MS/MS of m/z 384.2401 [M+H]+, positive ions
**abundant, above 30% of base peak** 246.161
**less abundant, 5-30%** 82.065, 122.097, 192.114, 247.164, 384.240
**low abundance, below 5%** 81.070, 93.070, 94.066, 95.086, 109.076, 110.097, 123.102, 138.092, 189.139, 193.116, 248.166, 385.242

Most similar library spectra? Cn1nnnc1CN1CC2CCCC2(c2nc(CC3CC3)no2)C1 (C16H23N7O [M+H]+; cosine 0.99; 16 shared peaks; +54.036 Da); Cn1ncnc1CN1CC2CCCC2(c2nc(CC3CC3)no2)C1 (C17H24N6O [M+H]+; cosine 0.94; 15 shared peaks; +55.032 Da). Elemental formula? C21H29N5O2. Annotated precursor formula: C21H30N5O2+. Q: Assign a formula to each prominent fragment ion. 246.161 C14H20N3O+; 192.114 C10H14N3O+; 122.097 C8H12N+. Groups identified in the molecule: tertiary amine; pyrrolidine. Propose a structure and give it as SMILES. C1CCC(c2noc(CN3CC4CCCC4(c4nc(CC5CC5)no4)C3)n2)C1. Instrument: Bruker timsTOF Pro 2. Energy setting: stepped 20/40/60 eV. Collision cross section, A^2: 197.4.
